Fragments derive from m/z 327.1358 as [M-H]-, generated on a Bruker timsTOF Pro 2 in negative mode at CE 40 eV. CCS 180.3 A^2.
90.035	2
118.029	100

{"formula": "C18H20N2O4", "precursor_ion": "C18H19N2O4-", "fragments": "118.029 C7H4NO-", "smiles": "N#Cc1ccc(OCC(=O)N2C(C(=O)O)CC3CCCCC32)cc1"}
